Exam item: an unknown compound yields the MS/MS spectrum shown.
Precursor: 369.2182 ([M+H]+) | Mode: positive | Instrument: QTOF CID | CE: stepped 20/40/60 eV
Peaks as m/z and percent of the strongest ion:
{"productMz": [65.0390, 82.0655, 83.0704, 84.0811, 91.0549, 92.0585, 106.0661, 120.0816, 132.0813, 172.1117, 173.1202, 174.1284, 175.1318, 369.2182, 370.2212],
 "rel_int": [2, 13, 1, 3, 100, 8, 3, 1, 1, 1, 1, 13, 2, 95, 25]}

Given [M+H]+, one obtains M = 369.2182 - 1.0073 = 368.2109 Da.
45 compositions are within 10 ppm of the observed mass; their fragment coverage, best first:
C19H29FN2O4 -0.6 ppm, 85%
C15H28N8OS +0.7 ppm, 85%
C22H28N2O3 +2.5 ppm, 85%
C12H26F2N8O3 +3.6 ppm, 85%
Coverage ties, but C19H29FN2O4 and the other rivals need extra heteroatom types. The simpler C22H28N2O3 is right (+2.5 ppm; RDBE 10).
Sub-formulas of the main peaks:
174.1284 C12H16N+, loss of C10H13NO3
91.0549 C7H7+, loss of C15H22N2O3; benzyl/tropylium
82.0655 C5H8N+, loss of C17H21NO3
The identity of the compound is CCOc1ccc(OCC(=O)NC2CCN(Cc3ccccc3)CC2)cc1, formula C22H28N2O3.
